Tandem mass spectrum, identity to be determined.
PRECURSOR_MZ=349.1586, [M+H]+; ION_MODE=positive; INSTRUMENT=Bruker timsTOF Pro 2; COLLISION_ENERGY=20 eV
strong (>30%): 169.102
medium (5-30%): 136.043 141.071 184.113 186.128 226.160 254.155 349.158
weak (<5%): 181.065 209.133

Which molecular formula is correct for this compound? C18H24N2O3S
Inferred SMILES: CC(Cc1ccc2ccccc2c1)NC(=O)C(C)(C)NS(C)(=O)=O
Identity: 2-methanesulfonamido-2-methyl-N-[1-(naphthalen-2-yl)propan-2-yl]propanamide
